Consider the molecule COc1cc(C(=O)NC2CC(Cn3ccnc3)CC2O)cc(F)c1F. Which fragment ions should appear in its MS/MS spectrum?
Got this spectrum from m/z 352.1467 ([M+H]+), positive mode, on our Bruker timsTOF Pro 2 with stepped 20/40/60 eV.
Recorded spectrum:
intense, >30% | 171.0261 [C8H5F2O2+] / 352.1476 [C17H20F2N3O3+]
moderate, 5-30% | 69.0451 [C3H5N2+] / 79.0546 [C6H7+] / 95.0298 / 97.0653 [C6H9O+] / 113.0206 [C6H3F2+] / 115.0361 [C6H5F2+] / 128.0076 / 143.0311 [C7H5F2O+] / 145.0467 [C7H7F2O+] / 188.0525 [C8H8F2NO2+] / 284.1096 [C14H16F2NO3+]
faint, <5% | 77.0389 [C6H5+] / 130.0228 / 141.0262 / 266.0991 [C14H14F2NO2+]
CCS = 187.9
